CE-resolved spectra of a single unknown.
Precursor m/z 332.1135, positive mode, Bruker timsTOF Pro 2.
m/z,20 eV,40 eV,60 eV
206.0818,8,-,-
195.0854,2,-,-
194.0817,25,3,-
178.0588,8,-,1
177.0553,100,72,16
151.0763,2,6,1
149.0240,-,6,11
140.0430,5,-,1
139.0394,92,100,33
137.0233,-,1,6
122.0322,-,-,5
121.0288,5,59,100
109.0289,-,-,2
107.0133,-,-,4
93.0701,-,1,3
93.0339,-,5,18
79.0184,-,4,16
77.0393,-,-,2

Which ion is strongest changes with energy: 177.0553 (C10H9O3+) at the low end, 121.0288 (C7H5O2+) at the high end.
{"adduct": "[M+H]+", "fragments": "194.0817 C10H12NO3+, 177.0553 C10H9O3+, 149.0240 C8H5O3+, 139.0394 C7H7O3+, 121.0288 C7H5O2+, 93.0339 C6H5O+, 79.0184 C5H3O+", "formula": "C17H17NO6", "smiles": "Cc1oc(CNC(=O)c2ccc3c(c2)OCCCO3)cc1C(=O)O"}
